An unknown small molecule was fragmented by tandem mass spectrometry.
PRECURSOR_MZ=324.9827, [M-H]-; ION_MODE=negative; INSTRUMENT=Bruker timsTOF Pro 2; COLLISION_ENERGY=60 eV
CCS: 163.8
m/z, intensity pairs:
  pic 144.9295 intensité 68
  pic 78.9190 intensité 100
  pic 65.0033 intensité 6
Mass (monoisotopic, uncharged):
325.9902
Any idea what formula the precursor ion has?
C12H10BrN2O4-
Peak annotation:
144.9295 C4H2BrO-, 78.9190 Br-, 65.0033 C4HO-
Which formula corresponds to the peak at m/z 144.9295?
C4H2BrO-
Which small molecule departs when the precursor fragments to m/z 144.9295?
C8H8N2O3
Provide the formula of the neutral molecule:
C12H11BrN2O4
How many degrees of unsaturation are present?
8
What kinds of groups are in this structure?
amide, imide, furan, aryl bromide
Give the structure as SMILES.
O=C1CC(N(C(=O)c2occc2Br)C2CC2)C(=O)N1
